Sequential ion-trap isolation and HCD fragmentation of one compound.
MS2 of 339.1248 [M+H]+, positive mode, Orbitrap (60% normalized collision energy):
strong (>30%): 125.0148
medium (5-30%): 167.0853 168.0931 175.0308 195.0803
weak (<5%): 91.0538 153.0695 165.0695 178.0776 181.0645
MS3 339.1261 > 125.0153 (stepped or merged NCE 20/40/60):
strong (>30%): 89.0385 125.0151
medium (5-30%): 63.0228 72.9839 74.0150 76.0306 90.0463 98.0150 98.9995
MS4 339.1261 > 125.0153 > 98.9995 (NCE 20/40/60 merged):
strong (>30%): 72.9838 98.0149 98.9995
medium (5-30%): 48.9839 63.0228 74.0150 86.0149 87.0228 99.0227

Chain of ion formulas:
C20H20ClN2O+ -(C13H14N2O)-> C7H6Cl+ -(C2H2)-> C5H4Cl+
{"formula": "C20H19ClN2O", "smiles": "Clc1ccccc1COc1cccc(CNCc2cccnc2)c1"}
